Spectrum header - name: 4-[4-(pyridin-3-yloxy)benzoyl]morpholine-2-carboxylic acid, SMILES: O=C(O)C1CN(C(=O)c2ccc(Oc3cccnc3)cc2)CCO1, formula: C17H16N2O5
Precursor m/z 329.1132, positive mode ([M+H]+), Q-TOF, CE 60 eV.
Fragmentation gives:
{"mz": [115.055, 141.058, 142.065, 170.060, 171.068, 197.072, 198.056],
 "intensity": [0.97, 0.96, 0.76, 0.31, 1.00, 0.26, 0.77]}
